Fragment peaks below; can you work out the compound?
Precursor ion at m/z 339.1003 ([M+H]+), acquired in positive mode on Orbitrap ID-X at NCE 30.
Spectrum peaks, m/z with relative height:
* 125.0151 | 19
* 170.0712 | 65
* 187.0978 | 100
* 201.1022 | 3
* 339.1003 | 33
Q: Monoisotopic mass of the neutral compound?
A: 338.0934
Q: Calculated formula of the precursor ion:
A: C18H16ClN4O+
Q: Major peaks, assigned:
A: 187.0978 C10H11N4+; 170.0712 C10H8N3+; 125.0151 C7H6Cl+
Q: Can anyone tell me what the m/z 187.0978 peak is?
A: C10H11N4+
Q: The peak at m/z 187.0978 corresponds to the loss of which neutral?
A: C8H5ClO
Q: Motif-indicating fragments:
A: 125.0151 = chlorobenzyl
Q: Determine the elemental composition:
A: C18H15ClN4O
Q: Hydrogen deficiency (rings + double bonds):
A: 13
Q: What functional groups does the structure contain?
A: amide, benzene ring, pyridine, aryl chloride
Q: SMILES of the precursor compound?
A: O=C(Cc1ccc(Cl)cc1)NCc1nccnc1-c1cccnc1
